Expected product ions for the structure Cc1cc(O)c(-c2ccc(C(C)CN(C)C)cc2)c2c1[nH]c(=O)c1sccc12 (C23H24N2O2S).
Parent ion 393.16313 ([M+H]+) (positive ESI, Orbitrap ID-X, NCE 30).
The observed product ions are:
58.06485 ... 9% <C3H8N+>, 306.05850 ... 14% <C18H12NO2S+>, 315.12552 ... 9%, 320.07400 ... 39% <C19H14NO2S+>, 348.10519 ... 100% <C21H18NO2S+>, 348.15359 ... 5%, 393.16391 ... 18% <C23H25N2O2S+>
